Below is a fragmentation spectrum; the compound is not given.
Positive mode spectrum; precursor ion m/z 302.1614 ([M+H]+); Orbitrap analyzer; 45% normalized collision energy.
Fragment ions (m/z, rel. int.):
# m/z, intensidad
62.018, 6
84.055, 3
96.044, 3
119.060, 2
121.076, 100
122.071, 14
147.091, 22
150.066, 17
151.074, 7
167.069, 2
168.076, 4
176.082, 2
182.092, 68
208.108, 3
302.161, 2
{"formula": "C15H19N5O2", "smiles": "COCc1cc(=O)nc(N2CCN(c3ccccn3)CC2)[nH]1"}
